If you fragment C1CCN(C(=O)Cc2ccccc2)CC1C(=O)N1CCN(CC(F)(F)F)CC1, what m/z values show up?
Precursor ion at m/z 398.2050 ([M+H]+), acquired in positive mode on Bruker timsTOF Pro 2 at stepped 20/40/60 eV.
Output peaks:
84.081 | 44
91.054 | 17
112.076 | 63
169.095 | 22
181.095 | 2
202.123 | 10
230.118 | 14
251.137 | 3
280.163 | 18
380.194 | 3
398.206 | 100
